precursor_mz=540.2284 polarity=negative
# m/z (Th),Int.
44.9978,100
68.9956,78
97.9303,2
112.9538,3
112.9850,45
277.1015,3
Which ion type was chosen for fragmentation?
[M+HCOO]-
Enter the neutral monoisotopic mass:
495.2304
Formula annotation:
C26H33N5O3S
Assign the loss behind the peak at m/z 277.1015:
C13H17N3O3
Name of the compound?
3-{5-[(4-METHYLPIPERIDIN-1-YL)SULFONYL]-1H-INDOL-1-YL}-1-[4-(PYRIDIN-2-YL)PIPERAZIN-1-YL]PROPAN-1-ONE
Top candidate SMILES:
CC1CCN(S(=O)(=O)c2ccc3c(ccn3CCC(=O)N3CCN(c4ccccn4)CC3)c2)CC1
MS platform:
Orbitrap ID-X, MSn scans merged into one pseudo-MS2
Which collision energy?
stepped or merged NCE 15/20/40/60
